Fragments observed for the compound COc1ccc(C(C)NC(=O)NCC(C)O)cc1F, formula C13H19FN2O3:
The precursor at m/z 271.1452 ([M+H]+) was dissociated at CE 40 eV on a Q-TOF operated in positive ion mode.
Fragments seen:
> 30 %	138.048 [C8H7FO+]; 153.071 [C9H10FO+]
5–30 %	103.055 [C8H7+]; 109.045 [C7H6F+]; 121.045 [C8H6F+]
≤ 5 %	76.076 [C3H10NO+]; 77.039 [C6H5+]; 97.045 [C6H6F+]; 101.039; 105.070 [C8H9+]; 110.053 [C7H7F+]; 118.042; 122.053 [C8H7F+]; 123.061 [C8H8F+]; 125.040 [C7H6FO+]; 133.065 [C9H9O+]; 137.039 [C8H6FO+]
